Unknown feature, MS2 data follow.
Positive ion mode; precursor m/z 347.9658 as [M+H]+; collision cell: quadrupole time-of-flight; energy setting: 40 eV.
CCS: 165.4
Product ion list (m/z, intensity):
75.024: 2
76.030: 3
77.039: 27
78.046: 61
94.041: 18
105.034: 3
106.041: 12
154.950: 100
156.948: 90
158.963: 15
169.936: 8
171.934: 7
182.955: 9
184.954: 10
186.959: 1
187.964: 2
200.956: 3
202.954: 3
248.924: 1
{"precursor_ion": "C10H11BrN3O4S+", "formula": "C10H10BrN3O4S", "groups": "methoxy, aniline nitrogen, sulfonamide, benzene ring, aryl bromide", "name": "5-bromo-2-methoxy-N-(5-methyl-1,2,4-oxadiazol-3-yl)benzene-1-sulfonamide", "smiles": "COc1ccc(Br)cc1S(=O)(=O)Nc1noc(C)n1"}
